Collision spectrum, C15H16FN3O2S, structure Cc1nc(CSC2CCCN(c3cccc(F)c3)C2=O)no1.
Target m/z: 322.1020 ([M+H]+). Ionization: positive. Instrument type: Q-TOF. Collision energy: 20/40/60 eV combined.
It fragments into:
• (85.011,14)
• (95.029,13)
• (99.056,69)
• (122.040,15)
• (124.056,60)
• (135.052,9)
• (150.072,12)
• (162.072,37)
• (164.087,34)
• (192.082,36)
• (193.089,29)
• (194.097,13)
• (196.060,100)
• (224.055,68)
• (263.066,15)
• (322.102,58)
Collision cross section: 169.8
